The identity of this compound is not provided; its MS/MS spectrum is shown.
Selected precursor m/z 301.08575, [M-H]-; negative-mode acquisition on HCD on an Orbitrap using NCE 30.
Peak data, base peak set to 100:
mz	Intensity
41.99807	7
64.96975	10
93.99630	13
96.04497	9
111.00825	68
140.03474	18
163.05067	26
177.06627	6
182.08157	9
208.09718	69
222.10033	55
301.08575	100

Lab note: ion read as [M-H]-, so M = 301.08575 + 1.0073 = 302.0930 Da.
Q: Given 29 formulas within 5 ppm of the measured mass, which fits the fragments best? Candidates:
C10H20F2N2O2S2 -1.3 ppm, 89%
C12H18N2O5S -2.0 ppm, 100%
C10H12F2N6O3 -2.9 ppm, 49%
C11H21F2O3PS +4.4 ppm, 46%
C11H16FN4O3P -4.6 ppm, 92%
Second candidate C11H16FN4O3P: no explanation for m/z 93.99630. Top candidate C12H18N2O5S: CH4NO2S-.
Top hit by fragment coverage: C12H18N2O5S [-2.0 ppm, RDBE 5]
Product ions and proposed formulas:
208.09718 C11H14NO3-, loss of CH3NO2S
182.08157 C9H12NO3-, loss of C3H5NO2S
96.04497 C5H6NO-, loss of C7H11NO4S
93.99630 CH4NO2S-, loss of C11H13NO3
64.96975 HO2S-, loss of C12H16N2O3
41.99807 CNO-, loss of C11H17NO4S; cyanate
Substructure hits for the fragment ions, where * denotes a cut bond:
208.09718 *c1cc(C(=O)N2CCOCC2CC)co1
182.08157 *c1cc(C(=O)N2CCOCC2*)co1
96.04497 *CC1COCCN1*
93.99630 *S(=O)(=O)NC
Conclusion: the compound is O1CCN(C(=O)c2coc(S(=O)(=O)NC)c2)C(CC)C1, formula C12H18N2O5S.
